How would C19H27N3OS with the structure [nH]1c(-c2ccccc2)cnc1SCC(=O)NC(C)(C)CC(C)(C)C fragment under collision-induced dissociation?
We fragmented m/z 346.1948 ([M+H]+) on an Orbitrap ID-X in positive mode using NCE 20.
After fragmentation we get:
141.0691	8
175.0747	6
217.0428	21
234.0693	100
346.1939	80
